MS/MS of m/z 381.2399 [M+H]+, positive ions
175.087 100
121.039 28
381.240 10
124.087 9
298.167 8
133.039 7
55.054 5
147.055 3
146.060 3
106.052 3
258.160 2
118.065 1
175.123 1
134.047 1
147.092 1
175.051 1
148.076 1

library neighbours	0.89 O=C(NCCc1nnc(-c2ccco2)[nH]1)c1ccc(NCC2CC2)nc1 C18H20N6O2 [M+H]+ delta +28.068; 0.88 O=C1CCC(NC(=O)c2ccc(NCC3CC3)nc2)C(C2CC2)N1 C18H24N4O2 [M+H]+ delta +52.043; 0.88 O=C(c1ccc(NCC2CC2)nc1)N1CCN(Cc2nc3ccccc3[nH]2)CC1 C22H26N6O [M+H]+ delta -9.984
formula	C21H28N6O
fragments	298.167 C16H20N5O+; 175.087 C10H11N2O+; 147.055 C8H7N2O+; 146.060 C9H8NO+; 133.039 C7H5N2O+; 124.087 C6H10N3+; 121.039 C6H5N2O+; 55.054 C4H7+
smiles	O=C(c1ccc(NCC2CC2)nc1)N1CCCCC1c1nnc2n1CCCC2
instrument	Orbitrap ID-X
collision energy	stepped or merged NCE 20/30/60
